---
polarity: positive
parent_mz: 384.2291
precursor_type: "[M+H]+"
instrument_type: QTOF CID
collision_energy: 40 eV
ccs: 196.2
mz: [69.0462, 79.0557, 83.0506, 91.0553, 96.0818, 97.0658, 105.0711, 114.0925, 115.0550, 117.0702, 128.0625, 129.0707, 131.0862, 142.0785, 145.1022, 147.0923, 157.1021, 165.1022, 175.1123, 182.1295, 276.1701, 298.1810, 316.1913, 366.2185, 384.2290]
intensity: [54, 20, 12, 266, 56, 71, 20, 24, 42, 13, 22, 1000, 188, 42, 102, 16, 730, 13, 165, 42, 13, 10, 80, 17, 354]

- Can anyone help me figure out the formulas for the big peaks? 316.1913 C19H26NO3+, 175.1123 C12H15O+, 157.1021 C12H13+, 145.1022 C11H13+, 131.0862 C10H11+, 129.0707 C10H9+, 97.0658 C6H9O+, 91.0553 C7H7+
- Neutral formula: C22H29N3O3
- Anyone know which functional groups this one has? amide; alcohol; benzene ring; imidazole
- What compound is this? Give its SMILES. O=C(NC1CC(Cn2ccnc2)CC1O)C1(Cc2ccccc2)CCOCC1
- Name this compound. rac-4-benzyl-N-[(1R,2R)-2-hydroxy-4-[(1H-imidazol-1-yl)methyl]cyclopentyl]oxane-4-carboxamide
